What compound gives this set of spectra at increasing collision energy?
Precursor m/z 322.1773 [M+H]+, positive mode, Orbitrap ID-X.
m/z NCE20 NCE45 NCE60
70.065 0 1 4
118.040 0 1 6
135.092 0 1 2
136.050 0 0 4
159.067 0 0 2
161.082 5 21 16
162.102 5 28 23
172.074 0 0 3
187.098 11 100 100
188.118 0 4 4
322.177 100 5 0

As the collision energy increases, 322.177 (C17H20N7+) gives way to 187.098 (C10H11N4+) as the dominant ion.
Interpreted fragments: 187.098 C10H11N4+; 162.102 C9H12N3+; 161.082 C8H9N4+. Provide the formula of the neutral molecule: C17H19N7. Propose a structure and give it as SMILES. c1nc2c(c(N3CCN(c4ncnc5[nH]ccc45)CC3)n1)CCC2.
